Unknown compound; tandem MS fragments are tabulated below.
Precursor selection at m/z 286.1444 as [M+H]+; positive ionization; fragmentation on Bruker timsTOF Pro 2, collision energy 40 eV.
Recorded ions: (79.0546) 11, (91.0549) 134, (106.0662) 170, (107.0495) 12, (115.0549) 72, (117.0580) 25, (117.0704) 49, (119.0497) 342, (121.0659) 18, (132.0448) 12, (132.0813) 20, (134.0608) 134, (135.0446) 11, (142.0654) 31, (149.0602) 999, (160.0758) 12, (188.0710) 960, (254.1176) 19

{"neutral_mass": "285.1365", "precursor_ion": "C17H20NO3+", "fragments": "188.0710 C11H10NO2+; 149.0602 C9H9O2+; 119.0497 C8H7O+", "diagnostic_ions": "91.0549 = benzyl/tropylium", "formula": "C17H19NO3", "rdbe": "9", "smiles": "COC(=O)c1cccc(CNC(=O)C2CC3C=CC2C3)c1", "name": "methyl 3-[({bicyclo[2.2.1]hept-5-en-2-yl}formamido)methyl]benzoate"}
